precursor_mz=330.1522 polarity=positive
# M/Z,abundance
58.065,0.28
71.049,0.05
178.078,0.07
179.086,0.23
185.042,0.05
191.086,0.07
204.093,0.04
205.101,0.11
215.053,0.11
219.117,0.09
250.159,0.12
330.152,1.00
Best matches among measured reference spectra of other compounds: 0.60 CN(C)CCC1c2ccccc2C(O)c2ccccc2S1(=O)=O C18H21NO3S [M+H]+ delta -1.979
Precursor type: [M+H]+
So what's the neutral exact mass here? 329.1449
Chemical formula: C19H23NO2S
Assign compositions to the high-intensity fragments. 250.159 C18H20N+, 219.117 C17H15+, 215.053 C13H11OS+, 205.101 C16H13+, 191.086 C15H11+, 179.086 C14H11+, 178.078 C14H10+, 58.065 C3H8N+
Diagnostic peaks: 58.065 = dimethyliminium
Inferred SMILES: CN(C)CCCC1c2ccccc2-c2ccccc2CS1(=O)=O
Instrument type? Orbitrap ID-X
Collision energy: NCE 20/45/60 merged
